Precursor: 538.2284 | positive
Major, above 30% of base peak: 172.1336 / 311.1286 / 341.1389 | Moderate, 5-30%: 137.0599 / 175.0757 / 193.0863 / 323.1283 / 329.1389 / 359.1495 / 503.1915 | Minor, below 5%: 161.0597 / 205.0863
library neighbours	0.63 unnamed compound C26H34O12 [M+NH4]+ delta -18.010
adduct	[M+NH4]+
candidate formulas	C26H32O11 (+0.2 ppm), C15H28F4N10O4S (-1.2 ppm), C17H29ClF4N8O4 (+1.8 ppm), C20H28N10O5S (-3.7 ppm), C20H28ClF3N8O3 (+4.0 ppm); 212 CHNOPSFCl formulas within 5 ppm
formula	C26H32O11
fragments	341.1389 C20H21O5+, 311.1286 C19H19O4+, 137.0599 C8H9O2+
class	Phenylpropanoids and polyketides / 2-arylbenzofuran flavonoids
np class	Shikimates and Phenylpropanoids / Lignans / Neolignans
name	Dehydrodiconiferyl alcohol 4-O-beta-D-glucopyranoside
smiles	COc1cc(C2Oc3c(OC)cc(C=CCO)cc3C2CO)ccc1OC1OC(CO)C(O)C(O)C1O
instrument	Orbitrap ID-X
collision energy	NCE 15%
